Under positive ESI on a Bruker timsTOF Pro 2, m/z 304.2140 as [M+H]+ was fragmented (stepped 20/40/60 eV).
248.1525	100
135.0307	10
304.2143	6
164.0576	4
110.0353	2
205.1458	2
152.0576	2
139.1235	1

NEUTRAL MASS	303.2059
FORMULA	C16H25N5O
PRECURSOR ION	C16H26N5O+
FRAGMENTS	248.1525 C12H18N5O+; 164.0576 C6H6N5O+; 135.0307 C5H3N4O+
GROUPS	piperidine; pyrazole; pyrimidine
SMILES	CCC1CCCN(c2nc3c(cnn3C(C)(C)C)c(=O)[nH]2)C1
